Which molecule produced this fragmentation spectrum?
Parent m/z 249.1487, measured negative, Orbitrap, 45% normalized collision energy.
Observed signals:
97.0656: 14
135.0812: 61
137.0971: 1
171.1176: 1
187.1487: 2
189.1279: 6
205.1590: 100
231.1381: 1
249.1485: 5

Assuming [M-H]-, what neutral mass results? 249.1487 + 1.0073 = 250.1560 Da.
Within 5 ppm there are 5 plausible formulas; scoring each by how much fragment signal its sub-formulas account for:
C10H23ClN4O -0.3 ppm, 12%
C9H23N4O2P +0.5 ppm, 12%
C8H19FN6O2 +2.5 ppm, 44%
C13H24F2S -2.8 ppm, 0%
C15H22O3 -3.7 ppm, 100%
The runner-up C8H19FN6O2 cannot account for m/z 187.1487, which C15H22O3 explains as C14H19-.
The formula C15H22O3 best accounts for the observed fragments, at -3.7 ppm and RDBE 5.
My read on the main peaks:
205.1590 C14H21O-, loss of carbon dioxide (CO2)
189.1279 C13H17O-, loss of C2H4O2
135.0812 C9H11O-, loss of C6H10O2
97.0656 C6H9O-, loss of C9H12O2
To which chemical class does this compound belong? Lipids and lipid-like molecules > Prenol lipids > Sesquiterpenoids
With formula C15H22O3, the structure that explains the spectrum is C1CCC2(C)CCC(C(=C)C(=O)O)C(O)C2C1=C.
